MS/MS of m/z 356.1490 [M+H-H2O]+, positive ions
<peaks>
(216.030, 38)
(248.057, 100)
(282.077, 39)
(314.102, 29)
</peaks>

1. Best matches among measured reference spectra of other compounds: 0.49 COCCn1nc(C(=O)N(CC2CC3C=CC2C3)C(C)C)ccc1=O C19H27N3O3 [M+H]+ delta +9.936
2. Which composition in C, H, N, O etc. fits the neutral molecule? C20H23NO6
3. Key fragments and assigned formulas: 282.077 C16H12NO4+, 248.057 C12H10NO5+, 216.030 C11H6NO4+
4. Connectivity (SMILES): COC(=O)c1ccc(OC(C)C)c(NC(=O)C2C3C=CC(C3)C2C(=O)O)c1
5. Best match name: 3-{[5-(methoxycarbonyl)-2-(propan-2-yloxy)phenyl]carbamoyl}bicyclo[2.2.1]hept-5-ene-2-carboxylic acid
6. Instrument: Bruker timsTOF Pro 2
7. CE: 20 eV
8. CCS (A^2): 182.3
